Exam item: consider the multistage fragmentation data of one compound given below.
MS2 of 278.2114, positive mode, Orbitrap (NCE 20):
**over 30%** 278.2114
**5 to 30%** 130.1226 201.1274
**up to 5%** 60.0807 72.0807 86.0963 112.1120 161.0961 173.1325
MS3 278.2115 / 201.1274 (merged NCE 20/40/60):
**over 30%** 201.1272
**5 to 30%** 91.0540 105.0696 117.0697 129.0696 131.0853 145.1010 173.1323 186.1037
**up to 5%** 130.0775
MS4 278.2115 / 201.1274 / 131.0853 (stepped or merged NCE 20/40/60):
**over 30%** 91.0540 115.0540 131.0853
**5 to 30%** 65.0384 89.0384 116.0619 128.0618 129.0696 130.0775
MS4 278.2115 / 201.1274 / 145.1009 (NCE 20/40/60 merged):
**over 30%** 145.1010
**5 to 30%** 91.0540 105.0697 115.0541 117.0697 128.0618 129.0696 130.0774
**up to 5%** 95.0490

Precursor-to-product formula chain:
C17H28NO2+, minus C3H11NO gives C14H17O+, minus C4H6O gives C10H11+
C17H28NO2+, minus C3H11NO gives C14H17O+, minus C3H4O gives C11H13+
adduct	[M+H]+
formula	C17H27NO2
smiles	C(C)(C)NC(C)C(O)COc1ccc(C)c2c1CCC2
name	Zenidolol
